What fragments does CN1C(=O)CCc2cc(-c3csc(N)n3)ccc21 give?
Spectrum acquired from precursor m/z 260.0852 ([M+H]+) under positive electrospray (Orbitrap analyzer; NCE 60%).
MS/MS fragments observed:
# HIGH (above 30% of base peak)
55.018	132.081	142.065	146.096	162.037	163.045	164.053	174.091	176.053	185.084	192.048	204.059
# MID (5-30%)
43.029	149.029	177.048	205.067
